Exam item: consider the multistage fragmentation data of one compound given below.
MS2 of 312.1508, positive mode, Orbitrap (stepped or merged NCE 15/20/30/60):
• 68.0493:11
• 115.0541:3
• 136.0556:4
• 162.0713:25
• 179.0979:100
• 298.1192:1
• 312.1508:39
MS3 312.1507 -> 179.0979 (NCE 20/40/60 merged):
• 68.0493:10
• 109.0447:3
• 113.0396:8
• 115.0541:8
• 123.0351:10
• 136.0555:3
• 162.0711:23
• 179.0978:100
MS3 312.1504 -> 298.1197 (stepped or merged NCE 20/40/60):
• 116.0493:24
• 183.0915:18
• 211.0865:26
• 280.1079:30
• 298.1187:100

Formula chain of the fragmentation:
C18H19FN3O+ -(C8H7NO)-> C10H12FN2+
Adduct: [M+H]+
Formula: C18H18FN3O
Smiles: Cc1cccc(NC(=O)N(C2=NCCC2)c2cccc(F)c2)c1
